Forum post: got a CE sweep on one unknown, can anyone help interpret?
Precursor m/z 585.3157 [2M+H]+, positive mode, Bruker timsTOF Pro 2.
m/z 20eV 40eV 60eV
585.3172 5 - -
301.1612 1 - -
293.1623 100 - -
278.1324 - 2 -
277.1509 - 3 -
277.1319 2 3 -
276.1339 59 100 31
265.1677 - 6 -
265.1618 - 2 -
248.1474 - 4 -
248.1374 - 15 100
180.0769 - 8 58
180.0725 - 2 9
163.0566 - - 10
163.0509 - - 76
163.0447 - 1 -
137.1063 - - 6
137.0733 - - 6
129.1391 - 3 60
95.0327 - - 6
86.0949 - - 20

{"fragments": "293.1623 C14H21N4O3+, 276.1339 C14H18N3O3+, 180.0769 C8H10N3O2+, 163.0509 C8H7N2O2+, 129.1391 C7H17N2+, 86.0949 C5H12N+", "formula": "C14H20N4O3", "smiles": "CC(C)CC1C(=O)NCCN1C(=O)c1cc(C(N)=O)c[nH]1"}
